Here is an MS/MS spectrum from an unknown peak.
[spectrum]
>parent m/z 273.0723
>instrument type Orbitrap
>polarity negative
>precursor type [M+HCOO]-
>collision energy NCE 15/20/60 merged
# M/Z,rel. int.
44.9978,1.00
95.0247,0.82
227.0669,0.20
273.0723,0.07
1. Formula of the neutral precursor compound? C9H12N2O5
2. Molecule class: Nucleosides, nucleotides, and analogues > Pyrimidine nucleosides
3. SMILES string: O=c1ncccn1C1OC(CO)C(O)C1O
4. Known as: Zebularine
